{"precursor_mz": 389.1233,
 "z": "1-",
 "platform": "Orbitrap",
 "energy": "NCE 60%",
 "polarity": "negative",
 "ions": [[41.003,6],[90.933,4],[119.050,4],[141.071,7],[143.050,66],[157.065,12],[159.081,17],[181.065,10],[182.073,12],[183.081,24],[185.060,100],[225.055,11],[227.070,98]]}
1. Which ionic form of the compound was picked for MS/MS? [M-H]-
2. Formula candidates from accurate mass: C15H29Cl2FN2O2S (-1.3 ppm), C20H22O8 (-2.3 ppm), C18H22ClF3N2O2 (-4.1 ppm); 74 CHNOPSFCl formulas within 5 ppm
3. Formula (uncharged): C20H22O8
4. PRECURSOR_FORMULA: C20H21O8-
5. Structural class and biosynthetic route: Shikimates and Phenylpropanoids > Stilbenoids > Monomeric stilbenes
6. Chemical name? Resveratrol 3-Glucoside
7. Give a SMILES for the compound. OCC1OC(Oc2cc(O)cc(C=Cc3ccc(O)cc3)c2)C(O)C(O)C1O
